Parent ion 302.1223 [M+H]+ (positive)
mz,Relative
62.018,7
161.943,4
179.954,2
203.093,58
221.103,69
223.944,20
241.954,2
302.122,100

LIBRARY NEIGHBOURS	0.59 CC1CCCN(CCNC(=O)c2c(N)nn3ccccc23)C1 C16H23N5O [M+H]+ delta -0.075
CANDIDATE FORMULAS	C12H14F3N5O (-0.1 ppm), C8H20ClN5O5 (-0.9 ppm), C10H19N7S2 (+2.3 ppm), C15H13F2N5 (+3.7 ppm); 17 CHNOPSFCl formulas within 5 ppm
FORMULA	C12H14F3N5O
FRAGMENTS	203.093 C10H11N4O+
SMILES	Cc1nn(C)c(C)c1-c1cc(C(=O)NCC(F)(F)F)[nH]n1
INSTRUMENT	Orbitrap ID-X
COLLISION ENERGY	20% (normalized)
